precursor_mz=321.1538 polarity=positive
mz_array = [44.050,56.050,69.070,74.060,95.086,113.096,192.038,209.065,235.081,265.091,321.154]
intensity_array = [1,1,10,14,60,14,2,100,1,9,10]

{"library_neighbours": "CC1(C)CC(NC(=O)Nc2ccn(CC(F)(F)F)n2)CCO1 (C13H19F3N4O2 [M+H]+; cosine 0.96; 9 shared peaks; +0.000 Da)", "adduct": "[M+H]+", "neutral_mass": "320.1460", "formula": "C13H19F3N4O2", "smiles": "CC1(C)CC(NC(=O)Nc2cnn(CC(F)(F)F)c2)CCO1", "instrument": "Orbitrap ID-X", "collision_energy": "NCE 15/20 merged"}
